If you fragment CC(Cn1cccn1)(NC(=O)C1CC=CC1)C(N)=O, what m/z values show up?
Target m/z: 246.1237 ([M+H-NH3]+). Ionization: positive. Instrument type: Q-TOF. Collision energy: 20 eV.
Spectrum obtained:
<pre>
• 67.056 — 2
• 95.051 — 3
• 107.062 — 4
• 124.087 — 100
• 150.093 — 8
• 218.127 — 10
</pre>
